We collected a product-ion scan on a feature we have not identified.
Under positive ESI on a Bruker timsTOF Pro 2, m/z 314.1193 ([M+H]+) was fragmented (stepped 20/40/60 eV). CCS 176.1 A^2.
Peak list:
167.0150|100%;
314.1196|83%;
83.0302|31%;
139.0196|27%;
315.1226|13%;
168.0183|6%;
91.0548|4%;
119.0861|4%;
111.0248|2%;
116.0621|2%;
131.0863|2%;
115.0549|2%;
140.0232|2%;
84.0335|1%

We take [M+H]+, so the intact neutral weighs 314.1193 - 1.0073 = 313.1120 Da.
43 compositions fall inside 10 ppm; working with C18H16FNO3 (+1.9 ppm; RDBE 11).
Assigned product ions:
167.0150 C8H4FO3+, loss of C10H13N
139.0196 C7H4FO2+, loss of C11H13NO
Match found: C18H16FNO3 / Cc1ccc2c(c1)CN(C(=O)c1cc(F)cc(C(=O)O)c1)CC2
